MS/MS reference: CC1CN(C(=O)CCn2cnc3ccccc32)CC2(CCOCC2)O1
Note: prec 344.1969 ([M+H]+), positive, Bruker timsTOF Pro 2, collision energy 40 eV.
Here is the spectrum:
| m/z | rel. int. |
|---|---|
| 84.044 | 17 |
| 87.044 | 11 |
| 97.065 | 6 |
| 112.076 | 2 |
| 170.082 | 8 |
| 198.150 | 4 |
| 226.145 | 100 |
| 344.197 | 6 |
CCS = 186.7
